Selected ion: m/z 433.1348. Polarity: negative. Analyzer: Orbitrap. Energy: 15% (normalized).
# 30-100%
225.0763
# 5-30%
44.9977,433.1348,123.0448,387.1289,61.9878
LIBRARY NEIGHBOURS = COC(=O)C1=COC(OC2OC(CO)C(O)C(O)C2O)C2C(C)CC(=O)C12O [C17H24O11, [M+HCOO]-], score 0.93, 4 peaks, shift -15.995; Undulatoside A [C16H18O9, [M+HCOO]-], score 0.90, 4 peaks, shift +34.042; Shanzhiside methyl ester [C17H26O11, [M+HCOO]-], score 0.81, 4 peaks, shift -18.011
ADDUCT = [M+HCOO]-
FORMULA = C17H24O10
CLASS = Lipids and lipid-like molecules > Prenol lipids > Terpene glycosides
SMILES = COC(=O)C1=COC(OC2OC(CO)C(O)C(O)C2O)C2C(CO)=CCC12
NAME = Geniposide
REPORTED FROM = Gardenia jasminoides, Rehmannia glutinosa, Lippia alba, Eucommia ulmoides, among others
